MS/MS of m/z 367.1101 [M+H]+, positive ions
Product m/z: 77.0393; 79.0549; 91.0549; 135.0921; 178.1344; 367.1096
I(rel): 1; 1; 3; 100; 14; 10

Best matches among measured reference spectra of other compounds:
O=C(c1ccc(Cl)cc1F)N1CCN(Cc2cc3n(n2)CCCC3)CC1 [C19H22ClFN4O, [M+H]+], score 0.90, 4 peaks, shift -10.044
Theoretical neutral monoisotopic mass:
366.1014
Possible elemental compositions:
C14H17F3N2O6 (-2.9 ppm), C17H20Cl2N4O (+3.8 ppm), C17H19FN2O4S (-5.8 ppm), C12H20Cl2F4N4 (+7.4 ppm), C14H24FN2O2PS2 (+7.5 ppm); 136 CHNOPSFCl formulas within 10 ppm
Determine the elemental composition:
C17H20Cl2N4O
What's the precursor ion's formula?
C17H21Cl2N4O+
Functional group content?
amide, tertiary amine, benzene ring, pyrazole, aryl chloride
Q: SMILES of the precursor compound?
CN(CC(=O)Nc1c(Cl)cccc1Cl)Cc1cc2n(n1)CCCC2
Which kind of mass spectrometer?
Bruker timsTOF Pro 2
Which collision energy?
20/40/60 eV combined
